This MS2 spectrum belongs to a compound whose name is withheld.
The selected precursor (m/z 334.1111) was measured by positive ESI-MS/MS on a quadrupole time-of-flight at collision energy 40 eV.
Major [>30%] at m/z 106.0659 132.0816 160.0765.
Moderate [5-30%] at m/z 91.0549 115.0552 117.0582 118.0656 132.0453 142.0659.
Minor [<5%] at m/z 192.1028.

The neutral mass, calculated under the [M+H]+ assumption, is 334.1111 - 1.0073 = 333.1038 Da.
formula_candidates=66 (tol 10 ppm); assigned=C17H19NO4S; error=+1.0 ppm; rdbe=9
Working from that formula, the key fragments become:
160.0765 C10H10NO+, loss of C7H10O3S
142.0659 C10H8N+, loss of C7H12O4S
132.0816 C9H10N+, loss of C8H10O4S
118.0656 C8H8N+, loss of C9H12O4S
117.0582 C8H7N+, loss of C9H13O4S
106.0659 C7H8N+, loss of C10H12O4S
91.0549 C7H7+, loss of C10H13NO4S; benzyl/tropylium
Note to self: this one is COC(C)C(=O)Nc1ccccc1CS(=O)(=O)c1ccccc1, C17H19NO4S.
